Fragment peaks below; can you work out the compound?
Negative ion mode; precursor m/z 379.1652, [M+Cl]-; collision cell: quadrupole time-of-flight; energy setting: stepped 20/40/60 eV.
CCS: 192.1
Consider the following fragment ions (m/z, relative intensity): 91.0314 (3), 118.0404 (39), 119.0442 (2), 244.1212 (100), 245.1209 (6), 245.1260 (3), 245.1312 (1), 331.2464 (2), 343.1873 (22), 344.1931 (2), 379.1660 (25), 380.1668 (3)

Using [M+Cl]-, the arithmetic 379.1652 - 34.9694 gives 344.1958 Da for M.
For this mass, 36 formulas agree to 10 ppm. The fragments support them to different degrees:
C17H24N6O2 -0.8 ppm, 97%
C18H33O2PS +5.6 ppm, 75%
C17H26F6 +5.6 ppm, 72%
C15H23F3N6 +6.3 ppm, 94%
Formula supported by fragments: C17H24N6O2, -0.8 ppm, RDBE 9.
Working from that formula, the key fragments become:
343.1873 C17H23N6O2-, loss of hydrogen chloride (ClH)
244.1212 C12H14N5O-, loss of C5H10ClNO
118.0404 C6H4N3-, loss of C11H20ClN3O2
For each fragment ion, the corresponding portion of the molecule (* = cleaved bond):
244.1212 *N1CCC(NC(=O)c2ccc3nncn3c2)CC1
118.0404 *c1ccc2nncn2c1
The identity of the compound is CC(C)(C)NC(=O)N1CCC(NC(=O)c2ccc3nncn3c2)CC1, formula C17H24N6O2.
